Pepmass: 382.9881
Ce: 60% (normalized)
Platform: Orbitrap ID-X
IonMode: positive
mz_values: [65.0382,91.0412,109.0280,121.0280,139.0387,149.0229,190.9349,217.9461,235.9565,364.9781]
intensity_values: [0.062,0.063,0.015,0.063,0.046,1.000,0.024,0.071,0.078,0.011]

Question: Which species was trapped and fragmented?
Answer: [M+H]+
Question: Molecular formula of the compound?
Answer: C14H11IN2O3
Question: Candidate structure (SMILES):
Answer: Cc1nc(NC(=O)c2ccc3c(c2)OCO3)ccc1I
